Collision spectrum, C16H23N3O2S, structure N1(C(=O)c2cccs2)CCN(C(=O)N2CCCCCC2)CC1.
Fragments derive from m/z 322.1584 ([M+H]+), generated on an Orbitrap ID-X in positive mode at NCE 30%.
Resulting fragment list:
strong (>30%): 126.0909 [C7H12NO+]
medium (5-30%): 83.0851 [C6H11+] 55.0539 [C4H7+] 98.0960 [C6H12N+]
